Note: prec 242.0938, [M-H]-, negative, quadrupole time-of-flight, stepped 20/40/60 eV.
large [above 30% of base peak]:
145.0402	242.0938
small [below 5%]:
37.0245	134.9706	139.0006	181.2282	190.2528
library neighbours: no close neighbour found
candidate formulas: C13H13N3O2 (+1.2 ppm), C8H16F3N3S (-2.6 ppm), C7H19Cl2N5 (-2.8 ppm); 13 CHNOPSFCl formulas within 10 ppm
formula: C13H13N3O2
fragments: 145.0402 C8H5N2O-
rdbe: 9
groups: amide, benzene ring, pyrimidine
smiles: O=C(NCC1CC1)c1nc2ccccc2c(=O)[nH]1
